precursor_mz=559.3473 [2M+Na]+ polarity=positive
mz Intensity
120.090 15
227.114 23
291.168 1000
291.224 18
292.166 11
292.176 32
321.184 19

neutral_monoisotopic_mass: 268.1787. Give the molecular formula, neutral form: C14H24N2O3. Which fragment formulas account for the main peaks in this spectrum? 291.168 C14H24N2NaO3+. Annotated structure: CCOC1(C(=O)N2CC(C)C(C(N)=O)C2)CCCC1. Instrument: Bruker timsTOF Pro 2. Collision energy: 40 eV. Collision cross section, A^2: 233.2.
